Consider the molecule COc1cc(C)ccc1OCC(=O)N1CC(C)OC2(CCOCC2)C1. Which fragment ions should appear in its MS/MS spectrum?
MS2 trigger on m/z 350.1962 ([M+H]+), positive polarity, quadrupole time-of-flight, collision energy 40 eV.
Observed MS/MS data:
# S (above 30% of base peak)
136.052 [C8H8O2+] 97.065 [C6H9O+] 151.076 [C9H11O2+] 138.068 [C8H10O2+] 156.102 [C8H14NO2+]
# M (5-30%)
126.092 [C7H12NO+] 114.091 [C6H12NO+] 84.081 [C5H10N+] 123.044 [C7H7O2+] 184.134 [C10H18NO2+] 170.118 [C9H16NO2+] 128.107 [C7H14NO+]
Ion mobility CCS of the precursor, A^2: 187.7
